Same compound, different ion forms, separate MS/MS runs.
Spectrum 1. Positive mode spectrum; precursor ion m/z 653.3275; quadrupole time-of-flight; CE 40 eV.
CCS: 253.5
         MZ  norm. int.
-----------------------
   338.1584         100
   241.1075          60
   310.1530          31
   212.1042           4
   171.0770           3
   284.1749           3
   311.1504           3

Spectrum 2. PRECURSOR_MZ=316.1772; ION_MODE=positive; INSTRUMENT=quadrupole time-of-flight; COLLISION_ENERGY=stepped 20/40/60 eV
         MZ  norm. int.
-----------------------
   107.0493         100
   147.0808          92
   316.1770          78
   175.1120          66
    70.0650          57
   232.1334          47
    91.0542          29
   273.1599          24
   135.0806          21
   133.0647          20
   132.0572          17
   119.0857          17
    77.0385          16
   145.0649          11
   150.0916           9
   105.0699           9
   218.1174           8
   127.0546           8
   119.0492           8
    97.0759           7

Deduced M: 315.1691 from 653.3275 as [2M+Na]+, 315.1699 from 316.1772 as [M+H]+.
Proposed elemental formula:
C16H21N5O2
Note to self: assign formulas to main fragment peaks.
from the [2M+Na]+ precursor, 338.1584 C16H21N5NaO2+, 241.1075 C13H13N4O+, 212.1042 C12H15NNaO+
Annotated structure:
CCOc1ccc(C2CCCN2C(=O)Cn2nnnc2C)cc1
